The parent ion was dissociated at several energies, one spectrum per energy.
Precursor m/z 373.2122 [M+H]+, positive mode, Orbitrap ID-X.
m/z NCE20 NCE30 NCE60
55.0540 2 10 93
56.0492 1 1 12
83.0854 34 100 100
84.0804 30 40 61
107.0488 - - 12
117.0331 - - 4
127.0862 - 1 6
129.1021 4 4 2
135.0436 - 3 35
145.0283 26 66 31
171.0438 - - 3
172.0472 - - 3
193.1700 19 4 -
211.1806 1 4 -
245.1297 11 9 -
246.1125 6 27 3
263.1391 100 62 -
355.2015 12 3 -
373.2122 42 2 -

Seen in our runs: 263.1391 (C14H19N2O3+) tops the low-energy scan, 83.0854 (C6H11+) tops the high-energy scan.
- Identify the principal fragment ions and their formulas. 355.2015 C21H27N2O3+, 263.1391 C14H19N2O3+, 246.1125 C14H16NO3+, 193.1700 C12H21N2+, 145.0283 C9H5O2+, 135.0436 C8H7O2+, 107.0488 C7H7O+, 84.0804 C5H10N+
- Predicted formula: C21H28N2O4
- Identify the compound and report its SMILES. O=C(O)c1ccc(CC(=O)N2CCC(NC(=O)C3CCCCC3)CC2)cc1
